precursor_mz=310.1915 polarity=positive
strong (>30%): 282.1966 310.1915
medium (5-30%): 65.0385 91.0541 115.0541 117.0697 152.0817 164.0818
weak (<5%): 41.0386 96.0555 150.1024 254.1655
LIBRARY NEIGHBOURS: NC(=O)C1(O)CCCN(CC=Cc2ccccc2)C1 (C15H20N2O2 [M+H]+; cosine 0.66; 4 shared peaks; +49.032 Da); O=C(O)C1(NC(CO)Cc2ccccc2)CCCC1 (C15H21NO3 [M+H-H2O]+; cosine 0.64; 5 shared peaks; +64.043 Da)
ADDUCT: [M+H]+
NEUTRAL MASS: 309.1841
FORMULA: C19H23N3O
FRAGMENTS: 282.1966 C18H24N3+; 164.0818 C8H10N3O+; 152.0817 C7H10N3O+; 117.0697 C9H9+; 115.0541 C9H7+; 96.0555 C4H6N3+; 91.0541 C7H7+; 65.0385 C5H5+
DIAGNOSTIC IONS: 91.0541 = benzyl/tropylium
SMILES: O=c1c(N2CCC(Cc3ccccc3)CC2)nccn1C1CC1
INSTRUMENT: Orbitrap ID-X, MSn scans merged into one pseudo-MS2
COLLISION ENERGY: merged NCE 20/40/45/60
